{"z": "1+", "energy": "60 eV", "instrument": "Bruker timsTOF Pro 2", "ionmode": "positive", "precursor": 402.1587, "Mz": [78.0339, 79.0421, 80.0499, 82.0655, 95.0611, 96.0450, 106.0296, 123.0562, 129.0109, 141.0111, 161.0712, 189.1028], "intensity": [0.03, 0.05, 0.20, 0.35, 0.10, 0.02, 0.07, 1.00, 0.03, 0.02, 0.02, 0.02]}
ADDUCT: [M+H]+
CANDIDATE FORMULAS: C17H25FN3O5P (-0.4 ppm), C21H24ClN3O3 (+2.0 ppm), C16H30ClF2N3S2 (-5.9 ppm), C16H26F3NO5S (+7.6 ppm), C11H19F4N9O3 (-8.2 ppm); 119 CHNOPSFCl formulas within 10 ppm
FORMULA: C21H24ClN3O3
SMILES: CC(C)(Oc1ccc(Cl)cc1)C(=O)N1CCC(NC(=O)c2ccncc2)CC1
